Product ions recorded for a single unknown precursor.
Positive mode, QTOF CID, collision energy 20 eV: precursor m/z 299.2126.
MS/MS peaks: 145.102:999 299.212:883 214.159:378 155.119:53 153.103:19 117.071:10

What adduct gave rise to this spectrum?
[M+H]+
What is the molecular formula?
C19H26N2O
Resolved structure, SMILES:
O=C(NC1CC1)C1CCCN1Cc1ccc2c(c1)CCCC2
Can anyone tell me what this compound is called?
N-cyclopropyl-1-[(5,6,7,8-tetrahydronaphthalen-2-yl)methyl]pyrrolidine-2-carboxamide
